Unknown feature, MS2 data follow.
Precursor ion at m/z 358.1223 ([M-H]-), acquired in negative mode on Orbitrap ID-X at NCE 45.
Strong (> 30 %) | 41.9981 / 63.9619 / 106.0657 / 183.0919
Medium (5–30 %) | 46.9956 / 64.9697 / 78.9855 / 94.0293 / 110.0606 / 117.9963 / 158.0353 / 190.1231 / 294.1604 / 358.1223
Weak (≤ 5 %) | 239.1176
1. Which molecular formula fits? C18H21N3O3S
2. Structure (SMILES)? N(C(=O)c1ccc(N(C)c2ccccc2)nc1)C1CCS(=O)(=O)CC1
